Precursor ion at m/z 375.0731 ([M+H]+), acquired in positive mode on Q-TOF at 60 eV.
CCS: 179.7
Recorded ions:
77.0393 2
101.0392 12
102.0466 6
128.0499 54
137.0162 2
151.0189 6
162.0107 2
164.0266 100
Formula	C16H14ClF3N2O3
Smiles	O=C(Cn1ccc2ccc(Cl)cc21)N1CCC(C(=O)O)(C(F)(F)F)C1
